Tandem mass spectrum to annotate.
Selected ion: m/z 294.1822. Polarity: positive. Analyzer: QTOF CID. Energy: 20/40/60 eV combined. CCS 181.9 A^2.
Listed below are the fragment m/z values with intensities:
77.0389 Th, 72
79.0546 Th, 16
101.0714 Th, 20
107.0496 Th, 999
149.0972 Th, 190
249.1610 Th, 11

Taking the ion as [M+H]+, the neutral mass is 294.1822 - 1.0073 = 293.1749 Da.
The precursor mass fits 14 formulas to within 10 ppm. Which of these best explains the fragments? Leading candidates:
C15H23N3O3 +3.3 ppm, 100%
C13H25F2N3S +4.1 ppm, 92%
C13H20FN7 -5.1 ppm, 85%
C15H26ClF2N +9.3 ppm, 91%
The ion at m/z 101.0714 discriminates the candidates: C15H23N3O3 gives C4H9N2O+, while C13H25F2N3S offers no subformula.
Fragment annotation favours C15H23N3O3, with a +3.3 ppm error and RDBE of 6.
My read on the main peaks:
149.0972 C10H13O+, loss of C5H11N3O2
107.0496 C7H7O+, loss of C8H17N3O2; hydroxybenzyl
77.0389 C6H5+, loss of C9H19N3O3; phenyl
Explained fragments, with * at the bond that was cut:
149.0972 *Cc1ccc(OC(C)C)cc1
107.0496 *Cc1ccc(O*)cc1
77.0389 *c1ccc(*)cc1
Identity: 2-[(carbamoylmethyl)(methyl)amino]-N-{[4-(propan-2-yloxy)phenyl]methyl}acetamide, C15H23N3O3, structure CC(C)Oc1ccc(CNC(=O)CN(C)CC(N)=O)cc1.
